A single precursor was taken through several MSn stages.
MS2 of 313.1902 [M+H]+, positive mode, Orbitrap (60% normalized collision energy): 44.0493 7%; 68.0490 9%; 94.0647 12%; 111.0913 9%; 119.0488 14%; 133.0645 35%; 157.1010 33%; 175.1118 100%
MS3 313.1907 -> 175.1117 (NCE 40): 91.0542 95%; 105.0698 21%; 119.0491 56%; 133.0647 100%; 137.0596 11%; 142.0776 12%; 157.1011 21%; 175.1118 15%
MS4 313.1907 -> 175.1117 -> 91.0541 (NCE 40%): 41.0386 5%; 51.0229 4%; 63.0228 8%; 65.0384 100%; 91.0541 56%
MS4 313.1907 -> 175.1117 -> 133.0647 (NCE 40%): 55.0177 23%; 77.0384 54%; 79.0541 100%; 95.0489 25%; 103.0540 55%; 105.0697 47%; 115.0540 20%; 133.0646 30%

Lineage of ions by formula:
C19H25N2O2+ -(C7H10N2O)-> C12H15O+ -(C5H8O)-> C7H7+
C19H25N2O2+ -(C7H10N2O)-> C12H15O+ -(C3H6)-> C9H9O+
formula	C19H24N2O2
smiles	CC1(C)CCc2cc(CC(=O)NCCn3cccc3)ccc2O1
